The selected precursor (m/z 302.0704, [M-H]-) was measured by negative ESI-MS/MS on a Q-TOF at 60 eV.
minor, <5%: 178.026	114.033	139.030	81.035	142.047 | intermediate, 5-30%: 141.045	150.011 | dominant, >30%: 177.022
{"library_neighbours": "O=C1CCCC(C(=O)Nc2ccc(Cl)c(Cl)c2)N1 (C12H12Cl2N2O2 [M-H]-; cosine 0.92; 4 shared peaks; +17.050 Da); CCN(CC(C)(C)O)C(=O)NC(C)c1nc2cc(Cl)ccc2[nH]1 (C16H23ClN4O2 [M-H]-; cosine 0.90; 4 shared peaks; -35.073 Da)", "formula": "C15H14ClN3O2", "fragments": "177.022 C9H6ClN2-, 141.045 C9H5N2-", "smiles": "O=C1CCCC(C(=O)Nc2ccc3ccc(Cl)cc3n2)N1"}
